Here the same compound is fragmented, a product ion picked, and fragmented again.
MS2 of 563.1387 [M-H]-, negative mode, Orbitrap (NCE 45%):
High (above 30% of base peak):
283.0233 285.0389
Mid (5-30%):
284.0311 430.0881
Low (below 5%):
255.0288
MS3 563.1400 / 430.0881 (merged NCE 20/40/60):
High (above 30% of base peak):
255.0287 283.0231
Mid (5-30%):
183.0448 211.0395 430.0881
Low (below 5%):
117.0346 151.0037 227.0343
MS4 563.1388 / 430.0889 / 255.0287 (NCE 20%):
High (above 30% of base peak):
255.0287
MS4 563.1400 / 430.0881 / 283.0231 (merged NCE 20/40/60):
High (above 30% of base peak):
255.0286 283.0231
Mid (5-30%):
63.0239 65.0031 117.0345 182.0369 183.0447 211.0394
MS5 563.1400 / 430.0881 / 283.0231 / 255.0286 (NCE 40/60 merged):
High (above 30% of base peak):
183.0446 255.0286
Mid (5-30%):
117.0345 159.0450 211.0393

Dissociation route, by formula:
C26H27O14-, minus C5H9O4 gives C21H18O10-, minus C7H11O5 gives C14H7O5-
C26H27O14-, minus C5H9O4 gives C21H18O10-, minus C6H11O4 gives C15H7O6-, minus CO gives C14H7O5-
1. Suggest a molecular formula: C26H28O14
2. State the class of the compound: Flavonoids / Flavonoid glycosides
3. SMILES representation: CC1OC(Oc2cc(O)c3c(=O)c(OC4OCC(O)C(O)C4O)c(-c4ccc(O)cc4)oc3c2)C(O)C(O)C1O
4. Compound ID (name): Kaenpferol 3-xyloside 7-rhamnoside
